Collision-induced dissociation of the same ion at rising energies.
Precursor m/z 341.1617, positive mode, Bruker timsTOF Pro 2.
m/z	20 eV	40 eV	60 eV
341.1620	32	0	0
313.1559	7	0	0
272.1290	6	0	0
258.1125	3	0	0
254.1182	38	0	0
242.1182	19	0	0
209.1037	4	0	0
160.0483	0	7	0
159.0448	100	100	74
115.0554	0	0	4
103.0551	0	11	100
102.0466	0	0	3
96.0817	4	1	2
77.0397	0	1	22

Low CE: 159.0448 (C10H7O2+) most intense. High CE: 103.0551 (C8H7+) most intense.
{"adduct": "[M+H]+", "fragments": "254.1182 C16H16NO2+; 242.1182 C15H16NO2+; 159.0448 C10H7O2+; 103.0551 C8H7+; 77.0397 C6H5+", "formula": "C18H20N4O3", "smiles": "Cc1ccc2oc(C(=O)N3CCCC(O)(Cn4ccnn4)C3)cc2c1"}
